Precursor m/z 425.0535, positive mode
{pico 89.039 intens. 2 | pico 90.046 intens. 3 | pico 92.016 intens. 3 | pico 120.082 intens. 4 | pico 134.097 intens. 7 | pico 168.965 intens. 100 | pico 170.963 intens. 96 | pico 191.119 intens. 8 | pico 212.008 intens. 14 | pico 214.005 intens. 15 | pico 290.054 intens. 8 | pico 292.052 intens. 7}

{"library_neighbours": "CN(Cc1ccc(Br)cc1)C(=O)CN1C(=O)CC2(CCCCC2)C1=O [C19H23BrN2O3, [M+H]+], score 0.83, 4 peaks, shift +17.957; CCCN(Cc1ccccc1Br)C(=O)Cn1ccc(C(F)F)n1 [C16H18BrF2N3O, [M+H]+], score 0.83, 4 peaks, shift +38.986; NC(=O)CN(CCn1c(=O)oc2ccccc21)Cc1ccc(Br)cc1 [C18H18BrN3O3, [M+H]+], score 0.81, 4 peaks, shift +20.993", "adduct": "[M+H]+", "formula": "C18H21BrN2O3S", "name": "N-(2,6-dimethylphenyl)-2-[N-methyl(3-bromophenyl)methanesulfonamido]acetamide", "smiles": "S(=O)(=O)(Cc1cccc(Br)c1)N(C)CC(=O)Nc1c(C)cccc1C", "instrument": "Bruker timsTOF Pro 2", "collision_energy": "40 eV", "ccs": "184.7"}
